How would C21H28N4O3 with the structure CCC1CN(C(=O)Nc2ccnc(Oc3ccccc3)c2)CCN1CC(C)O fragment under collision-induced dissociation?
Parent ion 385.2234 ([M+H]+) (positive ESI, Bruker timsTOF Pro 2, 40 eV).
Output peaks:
#Product m/z,rel. int.,assignment
84.0810,2,C5H10N+
98.0969,4,C6H12N+
102.0921,7,C5H12NO+
155.1545,5,C9H19N2+
173.1658,34,C9H21N2O+
213.0665,100,C12H9N2O2+
